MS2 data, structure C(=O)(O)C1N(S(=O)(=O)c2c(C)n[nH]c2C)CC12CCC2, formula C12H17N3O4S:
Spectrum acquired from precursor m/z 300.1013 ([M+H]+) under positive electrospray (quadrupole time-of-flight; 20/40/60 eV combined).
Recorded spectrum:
95.0612|12[C5H7N2+] 96.0687|25[C5H8N2+] 96.0820|26[C6H10N+] 97.0778|17[C5H9N2+] 159.0229|100[C5H7N2O2S+] 254.0966|74[C11H16N3O2S+]
300.1018|97[C12H18N3O4S+]
CCS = 166.6
